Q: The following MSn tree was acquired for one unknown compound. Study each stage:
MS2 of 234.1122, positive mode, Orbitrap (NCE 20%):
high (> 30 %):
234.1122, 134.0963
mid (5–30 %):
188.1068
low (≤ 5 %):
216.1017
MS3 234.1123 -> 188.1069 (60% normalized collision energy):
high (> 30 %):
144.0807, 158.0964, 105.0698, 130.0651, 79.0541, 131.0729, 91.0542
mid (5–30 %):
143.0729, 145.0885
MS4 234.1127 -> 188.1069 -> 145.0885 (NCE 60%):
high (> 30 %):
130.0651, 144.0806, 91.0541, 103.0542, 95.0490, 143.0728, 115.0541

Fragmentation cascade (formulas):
C13H16NO3+ -(CH2O2)-> C12H14NO+ -(C2H3O)-> C10H11N+
1. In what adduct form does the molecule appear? [M+H]+
2. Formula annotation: C13H15NO3
3. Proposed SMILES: Cc1ccc(N2CC(C(=O)O)CC2=O)cc1C
